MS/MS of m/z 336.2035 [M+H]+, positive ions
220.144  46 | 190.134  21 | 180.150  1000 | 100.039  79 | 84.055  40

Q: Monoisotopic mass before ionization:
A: 335.1957
Q: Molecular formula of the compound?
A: C16H25N5O3
Q: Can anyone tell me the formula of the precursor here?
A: C16H26N5O3+
Q: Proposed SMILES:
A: CC(=O)NCC(=O)NCC(=O)Nc1cc(CC2CCCCC2)n[nH]1
Q: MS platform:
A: Bruker timsTOF Pro 2
Q: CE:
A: 40 eV
Q: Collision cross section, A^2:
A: 186.1
